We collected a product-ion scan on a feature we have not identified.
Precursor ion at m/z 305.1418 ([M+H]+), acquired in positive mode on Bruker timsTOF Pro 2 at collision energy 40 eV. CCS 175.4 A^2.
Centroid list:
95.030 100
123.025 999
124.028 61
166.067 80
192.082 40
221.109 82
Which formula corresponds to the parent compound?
C15H17FN4O2
What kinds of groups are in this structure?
amide; tertiary amine; benzene ring; piperazine; aryl fluoride
Compound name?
1-(4-fluorobenzoyl)-4-[(3-methyl-1,2,4-oxadiazol-5-yl)methyl]piperazine
Enter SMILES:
Cc1noc(CN2CCN(C(=O)c3ccc(F)cc3)CC2)n1
